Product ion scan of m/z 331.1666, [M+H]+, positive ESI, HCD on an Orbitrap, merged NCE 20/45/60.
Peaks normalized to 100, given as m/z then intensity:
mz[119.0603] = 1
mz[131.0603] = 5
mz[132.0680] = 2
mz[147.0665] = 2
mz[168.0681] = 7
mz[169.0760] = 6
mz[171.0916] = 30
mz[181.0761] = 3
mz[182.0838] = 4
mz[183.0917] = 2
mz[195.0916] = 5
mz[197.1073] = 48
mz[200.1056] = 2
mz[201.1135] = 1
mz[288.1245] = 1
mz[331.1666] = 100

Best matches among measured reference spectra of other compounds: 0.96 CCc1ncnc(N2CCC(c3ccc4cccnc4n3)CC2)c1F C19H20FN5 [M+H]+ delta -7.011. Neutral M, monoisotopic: 330.1593. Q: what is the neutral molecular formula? C19H18N6. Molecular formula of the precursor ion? C19H19N6+. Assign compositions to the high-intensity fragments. 197.1073 C13H13N2+, 171.0916 C11H11N2+, 168.0681 C11H8N2+. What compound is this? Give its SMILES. c1cnc2nc(C3CCN(c4nccn5nccc45)CC3)ccc2c1. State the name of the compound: 2-(1-{pyrazolo[1,5-a]pyrazin-4-yl}piperidin-4-yl)-1,8-naphthyridine.
